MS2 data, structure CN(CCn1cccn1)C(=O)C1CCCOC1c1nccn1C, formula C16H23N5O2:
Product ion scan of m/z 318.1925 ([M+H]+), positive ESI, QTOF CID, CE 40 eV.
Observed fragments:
big peaks [above 30% of base peak]	193.0977 [C10H13N2O2+]
mid-size peaks [5-30%]	95.0606 [C5H7N2+] 109.0400 [C5H5N2O+] 111.0444 [C6H7O2+] 147.0921 [C9H11N2+] 165.0663 [C8H9N2O2+] 168.1024 [C9H14NO2+] 175.0869 [C10H11N2O+]
Collision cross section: 167.4
